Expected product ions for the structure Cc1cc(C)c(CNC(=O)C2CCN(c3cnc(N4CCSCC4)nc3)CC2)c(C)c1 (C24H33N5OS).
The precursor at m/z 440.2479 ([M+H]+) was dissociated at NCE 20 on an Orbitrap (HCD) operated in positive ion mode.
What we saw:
133.1011	639
291.1276	403
306.1386	77
307.1465	58
440.2473	999
